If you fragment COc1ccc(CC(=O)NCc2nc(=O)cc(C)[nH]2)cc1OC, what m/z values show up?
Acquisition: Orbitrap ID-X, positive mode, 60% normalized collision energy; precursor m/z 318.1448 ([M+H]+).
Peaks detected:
dominant [above 30% of base peak]: 151.0752 140.0816 111.0550 | intermediate [5-30%]: 107.0489 84.0441 | minor [below 5%]: 135.0439 108.0567 91.0540
